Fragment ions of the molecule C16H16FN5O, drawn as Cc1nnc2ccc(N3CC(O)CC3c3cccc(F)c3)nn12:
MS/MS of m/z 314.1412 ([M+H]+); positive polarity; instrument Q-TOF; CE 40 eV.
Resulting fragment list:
30-100% | 135.067 192.089 314.142
5-30% | 162.073 163.085 147.061
0-5% | 115.055 134.059 296.132 187.069 109.047 200.084
